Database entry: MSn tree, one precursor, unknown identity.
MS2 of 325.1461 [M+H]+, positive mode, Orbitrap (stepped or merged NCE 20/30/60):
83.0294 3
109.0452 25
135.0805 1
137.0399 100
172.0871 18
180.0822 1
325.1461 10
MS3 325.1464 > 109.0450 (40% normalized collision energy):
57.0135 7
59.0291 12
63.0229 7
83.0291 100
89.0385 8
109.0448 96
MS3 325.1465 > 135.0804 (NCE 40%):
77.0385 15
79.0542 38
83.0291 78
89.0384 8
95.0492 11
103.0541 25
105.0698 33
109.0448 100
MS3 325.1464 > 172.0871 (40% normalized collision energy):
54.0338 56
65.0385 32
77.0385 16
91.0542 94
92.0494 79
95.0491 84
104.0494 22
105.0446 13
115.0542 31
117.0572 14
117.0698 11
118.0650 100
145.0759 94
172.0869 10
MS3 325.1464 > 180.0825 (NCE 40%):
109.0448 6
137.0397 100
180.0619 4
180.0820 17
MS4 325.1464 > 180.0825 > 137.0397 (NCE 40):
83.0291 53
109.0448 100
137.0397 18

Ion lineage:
C18H18FN4O+ -(C11H12N4O)-> C7H6F+
C18H18FN4O+ -(C8H8FNO)-> C10H10N3+
C18H18FN4O+ -(C8H7N3)-> C10H11FNO+ -(C2H5N)-> C8H6FO+
Question: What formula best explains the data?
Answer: C18H17FN4O
Question: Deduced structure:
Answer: c1(CCNC(=O)c2cccc(C)c2F)cnn(-c2ccccc2)n1
